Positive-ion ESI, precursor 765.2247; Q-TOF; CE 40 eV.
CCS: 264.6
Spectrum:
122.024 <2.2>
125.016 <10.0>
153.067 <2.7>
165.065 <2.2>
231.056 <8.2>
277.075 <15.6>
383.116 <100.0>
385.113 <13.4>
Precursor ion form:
[2M+H]+
Elemental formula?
C21H19ClN2O3
Exercise: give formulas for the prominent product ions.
383.116 C21H20ClN2O3+; 277.075 C14H14ClN2O2+; 125.016 C7H6Cl+
Contained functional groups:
amide; phenol; benzene ring; pyridine; aryl chloride
Elucidated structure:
CN(Cc1ccc(O)cc1)C(=O)c1ccc(=O)n(Cc2ccccc2Cl)c1
